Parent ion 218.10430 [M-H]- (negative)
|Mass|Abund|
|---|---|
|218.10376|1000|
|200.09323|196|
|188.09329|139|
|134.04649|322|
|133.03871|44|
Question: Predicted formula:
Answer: C10H13N5O
Question: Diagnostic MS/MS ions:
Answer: 134.04649 = deprotonated adenine
Question: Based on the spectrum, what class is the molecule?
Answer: Organoheterocyclic compounds > Imidazopyrimidines
Question: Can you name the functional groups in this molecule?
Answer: alcohol; imidazole; pyrimidine
Question: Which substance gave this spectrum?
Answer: trans-Zeatin
Question: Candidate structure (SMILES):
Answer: CC(=CCNc1ncnc2nc[nH]c12)CO
Question: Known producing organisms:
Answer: Zea mays, Solanum lycopersicum, among others
Question: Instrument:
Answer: Orbitrap ID-X
Question: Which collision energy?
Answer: NCE 20
